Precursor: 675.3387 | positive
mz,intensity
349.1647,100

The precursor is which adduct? [2M+Na]+. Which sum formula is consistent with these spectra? C18H22N4O2. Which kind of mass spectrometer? Bruker timsTOF Pro 2. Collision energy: 20/40/60 eV combined. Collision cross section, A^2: 264.6.
